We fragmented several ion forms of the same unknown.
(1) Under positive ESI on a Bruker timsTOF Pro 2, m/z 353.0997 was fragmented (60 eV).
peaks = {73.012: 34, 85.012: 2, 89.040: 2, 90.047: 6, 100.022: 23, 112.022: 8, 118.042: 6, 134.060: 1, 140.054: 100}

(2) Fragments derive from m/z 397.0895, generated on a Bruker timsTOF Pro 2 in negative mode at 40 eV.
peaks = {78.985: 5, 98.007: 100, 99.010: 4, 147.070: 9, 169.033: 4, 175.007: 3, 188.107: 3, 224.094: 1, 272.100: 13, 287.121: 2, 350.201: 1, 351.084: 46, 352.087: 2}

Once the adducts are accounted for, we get 352.0924 from 353.0997 as [M+H]+; 352.0913 from 397.0895 as [M+HCOO]-.
Which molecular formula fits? C16H20N2O3S2. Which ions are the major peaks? from the [M+H]+ precursor, 140.054 C7H10NS+; 118.042 C8H6O+; 100.022 C4H6NS+; 90.047 C7H6+. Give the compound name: 3-(methanesulfonylmethyl)-N-[2-(5-methyl-1,3-thiazol-2-yl)propan-2-yl]benzamide. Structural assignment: Cc1cnc(C(C)(C)NC(=O)c2cccc(CS(C)(=O)=O)c2)s1.
